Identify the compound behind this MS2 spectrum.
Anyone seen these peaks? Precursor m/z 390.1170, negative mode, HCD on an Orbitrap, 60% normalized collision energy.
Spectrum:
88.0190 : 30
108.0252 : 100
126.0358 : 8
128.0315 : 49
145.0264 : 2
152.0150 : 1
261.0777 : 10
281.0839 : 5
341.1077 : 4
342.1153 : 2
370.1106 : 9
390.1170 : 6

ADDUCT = [M-H]-
NEUTRAL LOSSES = FH (hydrogen fluoride) to 370.1106
FORMULA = C21H15F2N5O
SMILES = Nc1ccc(F)c(C(=O)c2c[nH]c3ncc(-c4cnc(C5CC5)nc4)cc23)c1F
